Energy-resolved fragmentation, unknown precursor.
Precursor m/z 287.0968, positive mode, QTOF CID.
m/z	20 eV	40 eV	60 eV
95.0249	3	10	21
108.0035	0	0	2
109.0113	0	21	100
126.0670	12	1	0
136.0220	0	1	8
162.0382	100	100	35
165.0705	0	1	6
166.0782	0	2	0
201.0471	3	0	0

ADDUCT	[M+H]+
FRAGMENTS	162.0382 C9H8NS+; 126.0670 C5H8N3O+; 95.0249 C4H3N2O+
FORMULA	C14H14N4OS
SMILES	CC(c1nc2ccccc2s1)N(C)C(=O)c1cc[nH]n1
